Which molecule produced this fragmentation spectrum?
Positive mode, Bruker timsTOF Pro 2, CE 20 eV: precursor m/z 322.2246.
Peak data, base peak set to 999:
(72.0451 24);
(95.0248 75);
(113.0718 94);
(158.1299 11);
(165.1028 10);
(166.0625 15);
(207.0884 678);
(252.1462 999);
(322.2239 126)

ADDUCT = [M+H]+
FORMULA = C16H27N5O2
SMILES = CCC(CC)n1nccc1C(=O)N1CCN(C(=O)N(C)C)CC1
